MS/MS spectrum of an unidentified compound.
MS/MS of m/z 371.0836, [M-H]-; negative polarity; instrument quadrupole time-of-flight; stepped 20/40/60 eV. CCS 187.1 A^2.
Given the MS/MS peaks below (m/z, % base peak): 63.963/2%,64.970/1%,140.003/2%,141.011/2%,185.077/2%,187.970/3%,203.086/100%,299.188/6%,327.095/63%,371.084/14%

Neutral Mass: 372.0911
Precursor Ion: C16H20ClN2O4S-
Fragments: 327.095 C15H20ClN2O2S-, 187.970 C7H5ClO2S-
Neutral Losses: CO2 (carbon dioxide) to 327.095
Formula: C16H21ClN2O4S
Rdbe: 7
Groups: carboxylic acid, tertiary amine, sulfonamide, benzene ring, piperidine, aryl chloride
Smiles: C=CCN1CCC(NS(=O)(=O)c2cc(Cl)cc(C(=O)O)c2C)CC1
